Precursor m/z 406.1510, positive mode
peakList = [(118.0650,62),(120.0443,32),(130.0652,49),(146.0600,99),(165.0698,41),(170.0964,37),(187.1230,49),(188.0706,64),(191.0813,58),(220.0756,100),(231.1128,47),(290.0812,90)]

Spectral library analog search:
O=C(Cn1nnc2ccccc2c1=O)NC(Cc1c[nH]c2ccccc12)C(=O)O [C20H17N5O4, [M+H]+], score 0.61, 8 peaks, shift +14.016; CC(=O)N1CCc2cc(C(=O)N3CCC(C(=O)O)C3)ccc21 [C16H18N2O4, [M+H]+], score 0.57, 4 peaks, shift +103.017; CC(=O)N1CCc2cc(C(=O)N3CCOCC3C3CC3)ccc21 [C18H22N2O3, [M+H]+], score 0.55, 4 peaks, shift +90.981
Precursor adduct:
[M+H]+
Which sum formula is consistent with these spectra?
C21H19N5O4
Q: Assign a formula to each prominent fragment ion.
231.1128 C13H15N2O2+, 188.0706 C11H10NO2+, 187.1230 C12H15N2+, 130.0652 C9H8N+, 118.0650 C8H8N+
Unsaturation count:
15
Give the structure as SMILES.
CC(C(=O)NC(Cc1c[nH]c2ccccc12)C(=O)O)n1nnc2ccccc2c1=O
Which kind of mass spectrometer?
Orbitrap ID-X, MSn scans merged into one pseudo-MS2
Energy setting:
NCE 15/20/40/60 merged
